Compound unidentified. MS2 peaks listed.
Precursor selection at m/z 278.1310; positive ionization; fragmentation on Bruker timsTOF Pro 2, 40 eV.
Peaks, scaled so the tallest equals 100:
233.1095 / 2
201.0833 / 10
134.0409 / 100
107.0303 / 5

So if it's [M+H]+, the molecule itself is 278.1310 - 1.0073 = 277.1237 Da.
formula_candidates=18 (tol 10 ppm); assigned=C14H16FN3O2; error=+3.9 ppm; rdbe=8
Proposed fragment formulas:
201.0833 C12H10FN2+, loss of C2H7NO2
134.0409 C8H5FN+, loss of C6H12N2O2
107.0303 C7H4F+, loss of C7H13N3O2
These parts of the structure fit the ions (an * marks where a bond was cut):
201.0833 *C1CC(*)N(Cc2ccc(F)c(C#N)c2)C1
134.0409 *Cc1ccc(F)c(C#N)c1
107.0303 *Cc1ccc(F)c(*)c1
The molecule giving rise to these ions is COC1CC(C(N)=O)N(Cc2ccc(F)c(C#N)c2)C1 (C14H16FN3O2).
